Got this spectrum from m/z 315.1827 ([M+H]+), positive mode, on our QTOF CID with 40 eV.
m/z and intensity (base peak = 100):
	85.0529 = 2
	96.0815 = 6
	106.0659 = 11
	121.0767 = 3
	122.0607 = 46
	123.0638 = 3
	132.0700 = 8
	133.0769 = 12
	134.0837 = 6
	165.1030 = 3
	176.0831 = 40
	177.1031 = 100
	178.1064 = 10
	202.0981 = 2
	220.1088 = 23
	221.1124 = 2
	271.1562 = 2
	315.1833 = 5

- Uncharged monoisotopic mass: 314.1743
- Give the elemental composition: C17H22N4O2
- Which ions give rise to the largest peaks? 220.1088 C11H14N3O2+; 177.1031 C10H13N2O+; 176.0831 C9H10N3O+; 133.0769 C8H9N2+; 132.0700 C8H8N2+; 122.0607 C7H8NO+; 106.0659 C7H8N+; 96.0815 C6H10N+
- Identified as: 1,5-dimethyl-N-{[6-(morpholin-4-yl)pyridin-3-yl]methyl}-1H-pyrrole-2-carboxamide
- Best-matching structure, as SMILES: Cc1ccc(C(=O)NCc2ccc(N3CCOCC3)nc2)n1C
